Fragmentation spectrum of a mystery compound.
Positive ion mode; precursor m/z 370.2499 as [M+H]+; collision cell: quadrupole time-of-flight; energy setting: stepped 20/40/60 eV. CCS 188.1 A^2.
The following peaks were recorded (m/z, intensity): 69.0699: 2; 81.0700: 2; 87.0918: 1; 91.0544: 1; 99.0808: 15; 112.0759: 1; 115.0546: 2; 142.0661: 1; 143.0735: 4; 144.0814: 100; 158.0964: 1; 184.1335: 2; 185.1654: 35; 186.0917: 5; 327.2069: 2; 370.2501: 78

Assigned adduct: [M+H]+. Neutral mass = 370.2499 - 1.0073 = 369.2426 Da.
Mass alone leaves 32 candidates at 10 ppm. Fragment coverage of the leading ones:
C13H33FN7O2P +2.4 ppm, 93%
C22H31N3O2 +2.7 ppm, 97%
C15H28FN9O +6.9 ppm, 95%
Fragment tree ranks C22H31N3O2 first (+2.7 ppm, RDBE 9).
Fragment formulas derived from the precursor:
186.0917 C12H12NO+, loss of C10H20N2O
185.1654 C10H21N2O+, loss of C12H11NO
144.0814 C10H10N+, loss of C12H22N2O2
143.0735 C10H9N+, loss of C12H23N2O2
99.0808 C6H11O+, loss of C16H21N3O
Parts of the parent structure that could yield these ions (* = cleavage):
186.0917 *C(=O)CCc1c[nH]c2ccc(C)cc12
185.1654 *N1CCN(CC2CCOCC2)CC1
144.0814 *Cc1c[nH]c2ccc(C)cc12
143.0735 *Cc1c[nH]c2ccc(C)cc12
Structure: Cc1ccc2[nH]cc(CCC(=O)N3CCN(CC4CCOCC4)CC3)c2c1 (C22H31N3O2).
